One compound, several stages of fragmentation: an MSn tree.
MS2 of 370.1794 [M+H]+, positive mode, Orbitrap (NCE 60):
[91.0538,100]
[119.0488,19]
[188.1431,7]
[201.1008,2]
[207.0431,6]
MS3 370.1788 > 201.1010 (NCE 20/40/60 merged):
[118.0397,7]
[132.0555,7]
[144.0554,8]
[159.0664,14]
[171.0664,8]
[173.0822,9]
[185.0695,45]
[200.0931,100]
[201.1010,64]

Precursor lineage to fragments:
C20H25ClN5+ -(C10H14Cl)-> C10H11N5+
{"formula": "C20H24ClN5", "smiles": "CC1CCN(Cc2ccccc2)CC1N(C)c1nc(Cl)nc2[nH]ccc12"}
